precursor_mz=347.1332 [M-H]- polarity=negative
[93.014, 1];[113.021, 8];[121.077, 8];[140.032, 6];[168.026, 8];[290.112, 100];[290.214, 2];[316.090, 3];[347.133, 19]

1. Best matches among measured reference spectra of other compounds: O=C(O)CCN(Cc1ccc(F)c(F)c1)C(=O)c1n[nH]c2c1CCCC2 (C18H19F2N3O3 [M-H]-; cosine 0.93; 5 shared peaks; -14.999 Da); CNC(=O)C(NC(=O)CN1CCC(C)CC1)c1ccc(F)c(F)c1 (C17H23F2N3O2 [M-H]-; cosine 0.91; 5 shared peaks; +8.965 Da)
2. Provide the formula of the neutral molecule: C17H18F2N4O2
3. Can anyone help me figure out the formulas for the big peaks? 290.112 C15H14F2N3O-, 168.026 C8H4F2NO-, 140.032 C7H4F2N-, 121.077 C7H9N2-, 113.021 C6H3F2-
4. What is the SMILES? CNC(=O)C(NC(=O)c1ccc(N(C)C)nc1)c1ccc(F)c(F)c1
5. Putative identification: 2-(3,4-difluorophenyl)-2-{[6-(dimethylamino)pyridin-3-yl]formamido}-N-methylacetamide
6. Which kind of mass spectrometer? Bruker timsTOF Pro 2
7. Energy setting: stepped 20/40/60 eV
8. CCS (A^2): 187.1
